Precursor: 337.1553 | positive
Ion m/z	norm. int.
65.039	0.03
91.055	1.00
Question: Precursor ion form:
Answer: [M+H]+
Question: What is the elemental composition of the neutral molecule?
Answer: C20H20N2O3
Question: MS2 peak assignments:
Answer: 91.055 C7H7+
Question: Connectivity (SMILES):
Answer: CC(O)CNC(=O)c1cn(Cc2ccccc2)c2ccccc2c1=O
Question: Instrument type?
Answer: Bruker timsTOF Pro 2
Question: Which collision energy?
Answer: 60 eV
Question: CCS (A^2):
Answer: 178.3
